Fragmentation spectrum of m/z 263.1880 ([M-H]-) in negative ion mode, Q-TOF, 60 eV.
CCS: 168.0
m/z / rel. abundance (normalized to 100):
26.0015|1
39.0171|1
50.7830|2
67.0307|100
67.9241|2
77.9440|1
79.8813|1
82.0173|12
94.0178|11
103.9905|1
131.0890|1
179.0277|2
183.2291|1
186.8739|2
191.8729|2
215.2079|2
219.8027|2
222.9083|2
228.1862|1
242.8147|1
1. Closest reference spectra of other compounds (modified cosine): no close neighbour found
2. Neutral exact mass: 264.1950
3. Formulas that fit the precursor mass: C14H24N4O (+1.0 ppm), C11H25FN4O2 (-3.3 ppm), C12H29N2O2P (-5.3 ppm), C13H29ClN2O (-5.9 ppm), C7H21FN10 (+6.8 ppm); 6 CHNOPSFCl formulas within 10 ppm
4. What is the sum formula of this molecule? C14H24N4O
5. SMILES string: CCCC(NCCNC(=O)c1ccn[nH]1)C1CCC1
